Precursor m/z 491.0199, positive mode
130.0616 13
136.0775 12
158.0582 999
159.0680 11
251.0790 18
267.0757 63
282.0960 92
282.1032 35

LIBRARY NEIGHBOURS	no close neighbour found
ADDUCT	[M+Na]+
NEUTRAL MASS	468.0313
FORMULA	C20H18Cl2N2O5S
SMILES	COc1ccccc1N(CC(=O)NCc1ccco1)S(=O)(=O)c1cc(Cl)ccc1Cl
INSTRUMENT	Bruker timsTOF Pro 2
COLLISION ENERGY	40 eV
CCS	204.7
